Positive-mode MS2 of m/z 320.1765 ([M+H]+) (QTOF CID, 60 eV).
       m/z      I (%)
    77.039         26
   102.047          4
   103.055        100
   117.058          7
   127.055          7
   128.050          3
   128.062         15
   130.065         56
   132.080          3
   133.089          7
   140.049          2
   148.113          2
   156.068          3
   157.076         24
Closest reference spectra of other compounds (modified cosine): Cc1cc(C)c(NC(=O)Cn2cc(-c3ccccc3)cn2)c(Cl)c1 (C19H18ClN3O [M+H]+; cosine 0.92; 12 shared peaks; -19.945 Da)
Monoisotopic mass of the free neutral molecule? 319.1685
Formula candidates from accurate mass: C20H21N3O (+2.4 ppm), C10H22FN9S (-3.3 ppm), C10H19F2N9O (+3.6 ppm); 23 CHNOPSFCl formulas within 10 ppm
Best-fit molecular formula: C20H21N3O
Write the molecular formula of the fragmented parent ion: C20H22N3O+
Write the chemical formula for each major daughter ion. 157.076 C10H9N2+, 133.089 C9H11N+, 130.065 C9H8N+, 103.055 C8H7+, 77.039 C6H5+
Double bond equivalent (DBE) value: 12
Structure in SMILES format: CCc1cccc(C)c1NC(=O)Cn1cc(-c2ccccc2)cn1
